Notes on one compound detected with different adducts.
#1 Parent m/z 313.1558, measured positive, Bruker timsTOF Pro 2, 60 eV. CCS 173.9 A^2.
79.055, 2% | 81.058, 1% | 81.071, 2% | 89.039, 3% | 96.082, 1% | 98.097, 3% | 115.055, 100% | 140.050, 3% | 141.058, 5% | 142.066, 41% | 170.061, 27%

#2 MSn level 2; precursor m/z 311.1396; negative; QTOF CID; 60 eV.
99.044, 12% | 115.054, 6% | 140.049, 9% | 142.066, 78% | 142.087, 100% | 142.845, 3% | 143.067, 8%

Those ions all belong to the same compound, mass 312.1485 from 313.1558 as [M+H]+, 312.1469 from 311.1396 as [M-H]-.
Chemical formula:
C18H20N2O3
Peak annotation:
from the [M+H]+ precursor, 170.061 C11H8NO+; 142.066 C10H8N+; 141.058 C10H7N+; 98.097 C6H12N+
Best-matching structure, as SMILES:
CC1CN(C(=O)c2c[nH]cc2-c2ccccc2)CC1(C)C(=O)O
